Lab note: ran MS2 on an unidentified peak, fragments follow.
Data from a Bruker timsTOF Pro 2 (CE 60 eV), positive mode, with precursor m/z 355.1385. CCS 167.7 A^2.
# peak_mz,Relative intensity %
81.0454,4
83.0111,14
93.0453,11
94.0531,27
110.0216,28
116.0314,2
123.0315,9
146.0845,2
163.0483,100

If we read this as [M+H]+, the neutral should be 355.1385 - 1.0073 = 354.1312 Da.
Of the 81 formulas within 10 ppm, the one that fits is C16H17F3N4O2 (+2.4 ppm, RDBE 9).
Key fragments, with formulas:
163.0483 C6H6F3N2+, loss of C10H12N2O2
83.0111 C2H2F3+, loss of C14H16N4O2
Bond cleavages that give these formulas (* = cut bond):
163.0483 *Cc1ccn(CC(F)(F)F)n1
83.0111 *CC(F)(F)F
Everything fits 3-[2-methyl-3-({[1-(2,2,2-trifluoroethyl)-1H-pyrazol-3-yl]methyl}amino)phenyl]-1,3-oxazolidin-2-one, C16H17F3N4O2, SMILES c1(CNc2cccc(N3CCOC3=O)c2C)ccn(CC(F)(F)F)n1.
